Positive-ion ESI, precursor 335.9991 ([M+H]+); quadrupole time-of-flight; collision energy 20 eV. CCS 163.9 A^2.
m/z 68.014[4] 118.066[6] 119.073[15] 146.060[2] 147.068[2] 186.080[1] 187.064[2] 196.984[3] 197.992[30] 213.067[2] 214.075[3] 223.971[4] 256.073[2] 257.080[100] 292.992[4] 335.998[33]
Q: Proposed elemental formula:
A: C13H10BrN3O3
Q: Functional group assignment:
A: amide; benzene ring; aryl bromide
Q: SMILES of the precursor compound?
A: NC(=O)c1cc(C(=O)N2CCc3cccc(Br)c32)on1
